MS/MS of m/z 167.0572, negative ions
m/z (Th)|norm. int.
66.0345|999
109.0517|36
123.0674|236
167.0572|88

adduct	[M-H]-
neutral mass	168.0647
formula	C6H8N4O2
neutral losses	CO2 (carbon dioxide) to 123.0674
groups	carboxylic acid
smiles	n1nc(C2CC2)n(CC(=O)O)n1
instrument	Orbitrap ID-X
collision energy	NCE 20
